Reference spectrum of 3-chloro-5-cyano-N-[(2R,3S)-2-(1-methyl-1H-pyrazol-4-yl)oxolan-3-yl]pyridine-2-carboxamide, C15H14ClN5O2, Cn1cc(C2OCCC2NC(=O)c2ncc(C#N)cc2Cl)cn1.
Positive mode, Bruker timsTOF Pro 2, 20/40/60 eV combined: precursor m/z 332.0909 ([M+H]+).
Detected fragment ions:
95.0607 610 C5H7N2+
133.0757 123 C8H9N2+
136.9904 848 C6H2ClN2+
149.0951 176
150.1027 179 C8H12N3+
151.0871 210 C8H11N2O+
164.9856 255 C7H2ClN2O+
206.0120 153 C9H5ClN3O+
232.0278 371 C11H7ClN3O+
250.0381 999 C11H9ClN3O2+
314.0814 266 C15H13ClN5O+
332.0914 133 C15H15ClN5O2+
